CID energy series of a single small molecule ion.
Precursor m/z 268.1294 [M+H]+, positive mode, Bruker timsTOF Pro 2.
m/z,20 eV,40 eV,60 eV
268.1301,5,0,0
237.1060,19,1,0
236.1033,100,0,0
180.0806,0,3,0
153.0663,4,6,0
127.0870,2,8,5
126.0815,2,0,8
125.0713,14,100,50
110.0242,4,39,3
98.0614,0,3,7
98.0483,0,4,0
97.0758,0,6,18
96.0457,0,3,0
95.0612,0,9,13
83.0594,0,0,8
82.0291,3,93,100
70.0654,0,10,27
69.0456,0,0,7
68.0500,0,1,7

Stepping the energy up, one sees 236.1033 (C11H14N3O3+) lose its lead to 82.0291 (C4H4NO+).
fragments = 236.1033 C11H14N3O3+; 125.0713 C6H9N2O+; 110.0242 C5H4NO2+; 97.0758 C5H9N2+; 95.0612 C5H7N2+; 82.0291 C4H4NO+; 70.0654 C4H8N+
formula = C12H17N3O4
smiles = COCCN1CCN(C(=O)c2cc(C)no2)CC1=O
name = 1-(2-methoxyethyl)-4-(3-methyl-1,2-oxazole-5-carbonyl)piperazin-2-one
